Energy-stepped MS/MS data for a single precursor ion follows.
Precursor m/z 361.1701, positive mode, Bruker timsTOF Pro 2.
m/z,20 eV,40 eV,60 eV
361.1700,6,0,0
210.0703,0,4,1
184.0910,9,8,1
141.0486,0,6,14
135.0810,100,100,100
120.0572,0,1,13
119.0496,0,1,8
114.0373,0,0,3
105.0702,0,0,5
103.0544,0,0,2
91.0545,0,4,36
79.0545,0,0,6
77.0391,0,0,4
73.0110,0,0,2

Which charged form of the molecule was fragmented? [M+H]+
Which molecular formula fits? C18H24N4O2S
Output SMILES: COc1ccc(CNC(=O)N2CCN(c3nc(C)cs3)CC2)cc1C
Can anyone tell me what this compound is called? N-[(4-methoxy-3-methylphenyl)methyl]-4-(4-methyl-1,3-thiazol-2-yl)piperazine-1-carboxamide
